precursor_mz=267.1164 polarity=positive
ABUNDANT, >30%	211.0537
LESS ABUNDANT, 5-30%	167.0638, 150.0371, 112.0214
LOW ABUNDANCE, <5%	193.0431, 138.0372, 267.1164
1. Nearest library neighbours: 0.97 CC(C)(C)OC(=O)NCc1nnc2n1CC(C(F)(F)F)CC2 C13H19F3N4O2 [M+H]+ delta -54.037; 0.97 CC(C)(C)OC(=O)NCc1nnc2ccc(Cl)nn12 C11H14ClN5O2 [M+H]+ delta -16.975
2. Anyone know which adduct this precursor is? [M+H]+
3. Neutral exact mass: 266.1089
4. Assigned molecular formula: C13H18N2O2S
5. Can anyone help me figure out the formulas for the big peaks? 211.0537 C9H11N2O2S+, 167.0638 C8H11N2S+, 150.0371 C8H8NS+, 112.0214 C5H6NS+
6. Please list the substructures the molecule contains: carbamate; thioether; pyridine
7. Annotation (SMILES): CC(C)(C)OC(=O)N1CC(Sc2ccccn2)C1
8. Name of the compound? TERT-BUTYL 3-(PYRIDIN-2-YLTHIO)AZETIDINE-1-CARBOXYLATE
9. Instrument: Orbitrap ID-X
10. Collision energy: NCE 30%
